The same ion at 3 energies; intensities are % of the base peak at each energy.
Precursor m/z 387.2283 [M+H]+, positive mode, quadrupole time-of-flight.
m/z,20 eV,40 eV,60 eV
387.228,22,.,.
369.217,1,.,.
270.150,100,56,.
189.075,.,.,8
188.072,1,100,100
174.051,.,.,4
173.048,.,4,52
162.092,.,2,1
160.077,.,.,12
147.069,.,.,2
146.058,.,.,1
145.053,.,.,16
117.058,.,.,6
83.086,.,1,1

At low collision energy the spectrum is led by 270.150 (C17H20NO2+); at high energy, 188.072 (C11H10NO2+) takes over.
{"fragments": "270.150 C17H20NO2+, 188.072 C11H10NO2+, 160.077 C10H10NO+", "formula": "C22H30N2O4", "smiles": "COc1ccc2c(c1)c(C(=O)NCC1(O)CCOC1)c(C)n2C1CCCCC1"}
